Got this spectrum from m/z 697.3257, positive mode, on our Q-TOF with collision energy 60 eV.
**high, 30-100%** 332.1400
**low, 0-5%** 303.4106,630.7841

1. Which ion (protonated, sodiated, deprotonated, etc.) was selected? [2M+H]+
2. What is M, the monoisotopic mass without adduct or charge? 348.1586
3. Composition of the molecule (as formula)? C20H20N4O2
4. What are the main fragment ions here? 332.1400 C20H18N3O2+
5. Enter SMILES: c12ccccc1c(C(N)=O)cn2CC(=O)N1CCCC1c1cccnc1
